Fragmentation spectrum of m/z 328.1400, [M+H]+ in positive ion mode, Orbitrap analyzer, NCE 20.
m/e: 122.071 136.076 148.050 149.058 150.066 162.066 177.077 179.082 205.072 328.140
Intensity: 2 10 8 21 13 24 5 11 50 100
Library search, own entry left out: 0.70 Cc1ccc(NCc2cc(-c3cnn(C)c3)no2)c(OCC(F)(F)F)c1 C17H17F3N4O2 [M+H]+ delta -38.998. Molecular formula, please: C16H17N5O3. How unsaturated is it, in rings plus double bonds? 11. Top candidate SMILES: CC1(c2cnccn2)NC(=O)N(Cc2noc3c2CCCC3)C1=O.
